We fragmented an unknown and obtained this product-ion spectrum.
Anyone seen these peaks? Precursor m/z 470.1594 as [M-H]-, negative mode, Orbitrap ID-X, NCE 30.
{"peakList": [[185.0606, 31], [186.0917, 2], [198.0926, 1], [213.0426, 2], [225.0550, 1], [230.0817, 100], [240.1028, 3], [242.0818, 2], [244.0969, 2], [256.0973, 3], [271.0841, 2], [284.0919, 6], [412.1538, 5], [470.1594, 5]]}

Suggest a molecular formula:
C28H25NO6
Putative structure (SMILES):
CC(C)C(=O)c1cn(CC(=O)COc2ccc(Oc3ccccc3)cc2)c2ccc(C(=O)O)cc12
